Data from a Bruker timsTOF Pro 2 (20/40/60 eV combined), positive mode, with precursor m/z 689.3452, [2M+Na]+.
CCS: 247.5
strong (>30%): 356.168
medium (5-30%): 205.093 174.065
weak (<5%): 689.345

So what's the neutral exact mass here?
333.1776
Anyone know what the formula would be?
C14H22F3N5O
